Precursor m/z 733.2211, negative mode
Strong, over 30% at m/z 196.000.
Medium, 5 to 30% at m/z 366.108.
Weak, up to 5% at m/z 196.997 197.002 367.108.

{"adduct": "[2M-H]-", "neutral_mass": "367.1137", "formula": "C15H21N5O2S2", "smiles": "Cc1ccsc1-c1nsc(NC(=O)NCCN2CCCOCC2)n1", "name": "3-[3-(3-methylthiophen-2-yl)-1,2,4-thiadiazol-5-yl]-1-[2-(1,4-oxazepan-4-yl)ethyl]urea", "instrument": "Bruker timsTOF Pro 2", "collision_energy": "60 eV", "ccs": "269.9"}
